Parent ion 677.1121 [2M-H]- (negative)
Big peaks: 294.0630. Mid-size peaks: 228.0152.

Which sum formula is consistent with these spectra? C15H17NO4S2
For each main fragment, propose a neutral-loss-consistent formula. 294.0630 C14H16NO2S2-
What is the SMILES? Cc1cc(S(=O)(=O)N2CC3C4C=CC(C4)C3C2)sc1C(=O)O
Instrument: Bruker timsTOF Pro 2
Which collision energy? 60 eV
Collision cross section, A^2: 242.9
